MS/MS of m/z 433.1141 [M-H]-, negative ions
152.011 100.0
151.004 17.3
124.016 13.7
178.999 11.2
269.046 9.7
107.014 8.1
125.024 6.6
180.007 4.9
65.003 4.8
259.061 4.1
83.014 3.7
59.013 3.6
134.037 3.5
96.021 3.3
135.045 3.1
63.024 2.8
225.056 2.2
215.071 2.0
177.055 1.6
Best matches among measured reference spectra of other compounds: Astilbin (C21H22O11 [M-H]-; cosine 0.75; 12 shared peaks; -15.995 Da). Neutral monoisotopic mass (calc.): 434.1213. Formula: C21H22O10. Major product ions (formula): 269.046 C15H9O5-, 178.999 C8H3O5-, 152.011 C7H4O4-, 151.004 C7H3O4-, 124.016 C6H4O3-. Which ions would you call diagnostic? 59.013 = acetate or sugar cross-ring ion. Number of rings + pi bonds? 11. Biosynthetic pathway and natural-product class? Shikimates and Phenylpropanoids > Flavonoids. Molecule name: Engeletin. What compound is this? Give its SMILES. CC1OC(OC2C(=O)c3c(O)cc(O)cc3OC2c2ccc(O)cc2)C(O)C(O)C1O. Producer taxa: Vitis vinifera, Smilax glabra, Smilax china, Engelhardia roxburghiana, among others. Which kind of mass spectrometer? Orbitrap ID-X. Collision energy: NCE 60.
